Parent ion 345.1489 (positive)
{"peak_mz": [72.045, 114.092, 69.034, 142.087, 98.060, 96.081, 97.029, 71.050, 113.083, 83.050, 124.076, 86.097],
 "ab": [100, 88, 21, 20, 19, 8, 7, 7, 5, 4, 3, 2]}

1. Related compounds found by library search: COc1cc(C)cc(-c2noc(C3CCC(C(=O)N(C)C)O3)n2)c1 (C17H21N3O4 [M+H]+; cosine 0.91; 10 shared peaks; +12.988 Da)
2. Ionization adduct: [M+H]+
3. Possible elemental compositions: C15H21F5O3 (+1.6 ppm), C13H29O6PS (-1.8 ppm), C11H20F4N6S (+2.9 ppm), C15H24N2O5S (+3.0 ppm); 69 CHNOPSFCl formulas within 10 ppm
4. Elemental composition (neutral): C15H24N2O5S
5. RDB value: 5
6. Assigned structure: CN(C)C(=O)C1CCC(C(=O)N(C2CC2)C2CCS(=O)(=O)C2)O1
7. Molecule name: (2S,5R)-N2-cyclopropyl-N2-(1,1-dioxo-1lambda6-thiolan-3-yl)-N5,N5-dimethyloxolane-2,5-dicarboxamide
8. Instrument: Bruker timsTOF Pro 2
9. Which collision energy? 60 eV
10. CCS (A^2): 178.6
